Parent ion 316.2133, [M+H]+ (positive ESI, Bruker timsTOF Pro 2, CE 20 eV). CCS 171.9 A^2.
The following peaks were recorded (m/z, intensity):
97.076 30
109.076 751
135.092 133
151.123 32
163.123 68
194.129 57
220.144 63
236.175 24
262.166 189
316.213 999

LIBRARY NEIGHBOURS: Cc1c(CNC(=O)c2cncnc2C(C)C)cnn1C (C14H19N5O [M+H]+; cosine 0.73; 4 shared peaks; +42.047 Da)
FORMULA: C17H25N5O
SMILES: Cc1c(CNC2CCOC2c2cnn(CC3CC3)c2)cnn1C
